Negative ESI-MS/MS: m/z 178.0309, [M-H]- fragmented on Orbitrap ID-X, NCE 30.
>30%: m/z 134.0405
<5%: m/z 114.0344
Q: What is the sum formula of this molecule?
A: C9H6FNO2
Q: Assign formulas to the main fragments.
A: 134.0405 C8H5FN-
Q: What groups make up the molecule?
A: carboxylic acid; benzene ring; indole; aryl fluoride
Q: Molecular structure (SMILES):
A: O=C(O)c1cc2ccc(F)cc2[nH]1
Q: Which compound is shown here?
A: 6-Fluoroindole-2-carboxylic acid
